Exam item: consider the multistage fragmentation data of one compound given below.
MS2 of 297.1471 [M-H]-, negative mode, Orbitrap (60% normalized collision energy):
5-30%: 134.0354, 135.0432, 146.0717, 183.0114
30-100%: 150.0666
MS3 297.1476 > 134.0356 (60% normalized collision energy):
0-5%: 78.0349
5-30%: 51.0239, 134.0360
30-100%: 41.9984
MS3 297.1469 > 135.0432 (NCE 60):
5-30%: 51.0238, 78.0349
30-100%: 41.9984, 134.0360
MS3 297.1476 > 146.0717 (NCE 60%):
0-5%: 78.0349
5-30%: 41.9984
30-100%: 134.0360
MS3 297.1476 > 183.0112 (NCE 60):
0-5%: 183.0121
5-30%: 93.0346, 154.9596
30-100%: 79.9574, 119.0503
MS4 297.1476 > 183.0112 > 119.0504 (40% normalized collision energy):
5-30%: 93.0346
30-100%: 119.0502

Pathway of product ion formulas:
C15H17N6O- -(C9H13N3)-> C6H4N3O-
C15H17N6O- -(C7H9N3O)-> C8H8N3-
Empirical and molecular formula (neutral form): C15H18N6O. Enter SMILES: Cc1nn(C)c2ncc(C(=O)Nc3cc(C(C)C)[nH]n3)cc12.
